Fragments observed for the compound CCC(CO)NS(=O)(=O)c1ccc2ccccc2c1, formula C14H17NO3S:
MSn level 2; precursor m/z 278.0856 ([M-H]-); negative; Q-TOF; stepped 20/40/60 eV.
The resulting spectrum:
# Dominant (above 30% of base peak)
142.0665; 143.0534; 206.0288 [C10H8NO2S-]; 278.0860 [C14H16NO3S-]
# Intermediate (5-30%)
127.0557 [C10H7-]; 191.0179 [C10H7O2S-]; 276.0704
# Minor (below 5%)
63.9630 [O2S-]; 79.9814 [H2NO2S-]; 115.0556
Ion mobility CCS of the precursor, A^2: 163.6
